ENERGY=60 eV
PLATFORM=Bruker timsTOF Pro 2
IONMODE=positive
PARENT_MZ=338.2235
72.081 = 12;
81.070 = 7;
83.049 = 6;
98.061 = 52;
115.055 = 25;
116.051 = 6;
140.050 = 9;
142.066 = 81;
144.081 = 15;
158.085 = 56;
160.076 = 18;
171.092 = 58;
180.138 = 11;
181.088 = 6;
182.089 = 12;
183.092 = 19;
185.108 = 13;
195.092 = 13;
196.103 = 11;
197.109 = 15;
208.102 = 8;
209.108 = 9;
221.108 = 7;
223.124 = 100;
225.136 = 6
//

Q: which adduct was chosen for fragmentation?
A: [M+H]+
Q: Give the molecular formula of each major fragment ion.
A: 223.124 C15H15N2+; 171.092 C11H11N2+; 158.085 C10H10N2+; 142.066 C10H8N+; 98.061 C5H8NO+
Q: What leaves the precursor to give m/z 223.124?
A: C6H13NO
Q: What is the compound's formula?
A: C21H27N3O
Q: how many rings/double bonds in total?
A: 10
Q: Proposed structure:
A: c1cccc2c(C)cc(N3CCC(CC(=O)N4CCCC4)CC3)nc12
